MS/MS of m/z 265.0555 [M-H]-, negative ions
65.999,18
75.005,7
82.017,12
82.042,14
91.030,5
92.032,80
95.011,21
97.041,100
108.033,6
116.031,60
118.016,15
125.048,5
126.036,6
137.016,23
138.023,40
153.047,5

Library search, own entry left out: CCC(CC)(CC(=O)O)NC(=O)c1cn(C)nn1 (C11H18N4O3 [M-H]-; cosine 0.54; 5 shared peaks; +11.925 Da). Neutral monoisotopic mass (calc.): 266.0627. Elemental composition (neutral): C8H9F3N4O3. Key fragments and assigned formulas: 95.011 C3H2F3-; 92.032 C3H4F2N-; 75.005 C3HF2-; 65.999 C3NO-. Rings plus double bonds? 5. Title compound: 4,4,4-trifluoro-3-[(1-methyl-1H-1,2,3-triazol-4-yl)formamido]butanoic acid. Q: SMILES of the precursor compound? n1nc(C(=O)NC(CC(=O)O)C(F)(F)F)cn1C. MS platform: Bruker timsTOF Pro 2. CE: 40 eV. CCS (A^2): 153.1.
